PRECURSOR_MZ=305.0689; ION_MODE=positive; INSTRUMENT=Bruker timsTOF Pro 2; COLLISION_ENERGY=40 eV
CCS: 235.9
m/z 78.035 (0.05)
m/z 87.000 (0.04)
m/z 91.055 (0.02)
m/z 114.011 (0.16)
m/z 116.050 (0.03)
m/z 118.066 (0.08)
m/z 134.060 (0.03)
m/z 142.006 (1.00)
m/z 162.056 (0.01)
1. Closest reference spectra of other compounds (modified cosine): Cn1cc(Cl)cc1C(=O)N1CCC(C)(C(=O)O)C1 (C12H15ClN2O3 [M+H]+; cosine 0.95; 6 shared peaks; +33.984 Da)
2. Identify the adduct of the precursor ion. [M+H]+
3. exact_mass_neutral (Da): 304.0615
4. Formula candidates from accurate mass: C15H13ClN2O3 (+0.5 ppm), C13H9FN4O4 (+2.8 ppm), C11H14F2N4S2 (-3.9 ppm), C8H15F2N2O6P (-6.4 ppm); 68 CHNOPSFCl formulas within 10 ppm
5. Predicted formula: C15H13ClN2O3
6. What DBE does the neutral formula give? 10
7. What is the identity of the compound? 1-(4-chloro-1-methyl-1H-pyrrole-2-carbonyl)-2,3-dihydro-1H-indole-3-carboxylic acid
8. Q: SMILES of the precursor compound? Cn1cc(Cl)cc1C(=O)N1CC(C(=O)O)c2ccccc21
